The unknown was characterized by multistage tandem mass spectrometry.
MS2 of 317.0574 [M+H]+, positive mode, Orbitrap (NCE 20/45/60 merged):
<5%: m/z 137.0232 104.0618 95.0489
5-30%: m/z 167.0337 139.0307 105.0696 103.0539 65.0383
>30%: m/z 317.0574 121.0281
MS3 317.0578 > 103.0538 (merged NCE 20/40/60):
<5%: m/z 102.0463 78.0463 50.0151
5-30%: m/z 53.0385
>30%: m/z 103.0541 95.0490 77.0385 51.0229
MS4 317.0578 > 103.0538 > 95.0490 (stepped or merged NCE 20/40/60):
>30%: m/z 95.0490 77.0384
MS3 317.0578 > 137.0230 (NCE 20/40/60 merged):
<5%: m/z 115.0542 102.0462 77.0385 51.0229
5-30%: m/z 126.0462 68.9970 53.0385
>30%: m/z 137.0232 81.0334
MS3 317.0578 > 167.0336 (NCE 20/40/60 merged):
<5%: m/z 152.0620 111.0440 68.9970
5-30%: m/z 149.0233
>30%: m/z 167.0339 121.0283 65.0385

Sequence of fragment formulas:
C17H14ClO4+ -(C9H7ClO4)-> C8H7+
{"formula": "C17H13ClO4", "smiles": "Cc1cc(Oc2coc3cc(O)ccc3c2=O)cc(C)c1Cl"}
